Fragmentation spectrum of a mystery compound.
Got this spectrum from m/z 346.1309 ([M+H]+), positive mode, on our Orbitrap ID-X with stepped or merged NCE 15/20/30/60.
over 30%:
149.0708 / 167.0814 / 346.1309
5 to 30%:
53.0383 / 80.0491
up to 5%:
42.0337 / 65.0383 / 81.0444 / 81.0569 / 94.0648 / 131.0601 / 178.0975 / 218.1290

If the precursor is [M+H]+, then M = 346.1309 - 1.0073 = 345.1236 Da.
Of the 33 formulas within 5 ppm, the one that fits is C18H20ClN3O2 (-2.3 ppm, RDBE 10).
Main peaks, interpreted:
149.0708 C8H9N2O+, loss of C10H12ClNO
81.0569 C5H7N+, loss of C13H14ClN2O2
80.0491 C5H6N+, loss of C13H15ClN2O2
53.0383 C4H5+, loss of C14H16ClN3O2
42.0337 C2H4N+, loss of C16H17ClN2O2
Fragment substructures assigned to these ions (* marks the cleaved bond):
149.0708 *C(=O)c1cc(C2CC2)n(C)n1
In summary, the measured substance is Cn1nc(C(=O)N2CCC(Oc3ccccc3Cl)C2)cc1C1CC1, of composition C18H20ClN3O2.
